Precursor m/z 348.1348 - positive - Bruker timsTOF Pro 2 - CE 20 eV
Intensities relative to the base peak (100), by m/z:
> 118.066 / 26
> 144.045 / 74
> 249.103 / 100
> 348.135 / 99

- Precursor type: [M+H]+
- Top-ranked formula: C20H17N3O3
- Which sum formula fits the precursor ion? C20H18N3O3+
- Formula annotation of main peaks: 249.103 C16H13N2O+; 144.045 C9H6NO+; 118.066 C8H8N+
- How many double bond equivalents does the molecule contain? 14
- Exam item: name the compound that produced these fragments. N-{4-[(2,5-dioxopyrrolidin-1-yl)methyl]phenyl}indolizine-2-carboxamide
- Candidate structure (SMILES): C1(=O)CCC(=O)N1Cc1ccc(NC(=O)c2cc3ccccn3c2)cc1
